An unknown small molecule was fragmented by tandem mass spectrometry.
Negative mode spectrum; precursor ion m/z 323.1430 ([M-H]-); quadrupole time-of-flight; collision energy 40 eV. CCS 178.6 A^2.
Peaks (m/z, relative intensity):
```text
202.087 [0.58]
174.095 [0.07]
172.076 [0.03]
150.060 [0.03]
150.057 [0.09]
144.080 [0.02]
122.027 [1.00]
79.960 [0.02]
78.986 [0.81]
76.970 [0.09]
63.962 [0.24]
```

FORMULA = C16H24N2O3S
GROUPS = amide; sulfonamide; benzene ring
SMILES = C1(NC(=O)CS(=O)(=O)N(CC)CC)CCc2ccccc2C1
